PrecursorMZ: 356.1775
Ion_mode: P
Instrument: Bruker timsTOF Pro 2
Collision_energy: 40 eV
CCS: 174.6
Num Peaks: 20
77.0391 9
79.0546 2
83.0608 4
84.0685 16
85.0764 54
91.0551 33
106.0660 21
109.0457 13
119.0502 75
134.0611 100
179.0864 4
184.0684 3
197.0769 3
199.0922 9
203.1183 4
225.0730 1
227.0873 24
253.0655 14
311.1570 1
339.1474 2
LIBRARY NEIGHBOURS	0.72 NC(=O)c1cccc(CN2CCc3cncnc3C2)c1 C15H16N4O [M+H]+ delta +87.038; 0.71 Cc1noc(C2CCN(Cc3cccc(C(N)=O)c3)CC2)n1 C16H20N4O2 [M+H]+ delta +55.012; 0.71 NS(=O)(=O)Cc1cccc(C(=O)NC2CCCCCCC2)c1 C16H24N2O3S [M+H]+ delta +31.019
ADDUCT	[M+H]+
FORMULA	C20H22FN3O2
FRAGMENTS	109.0457 C7H6F+, 85.0764 C4H9N2+, 84.0685 C4H8N2+, 83.0608 C4H7N2+, 77.0391 C6H5+
RDBE	11
GROUPS	amide; primary amine; benzene ring; piperazine; aryl fluoride
SMILES	NCc1cccc(C(=O)N2CCN(C(=O)Cc3ccccc3F)CC2)c1
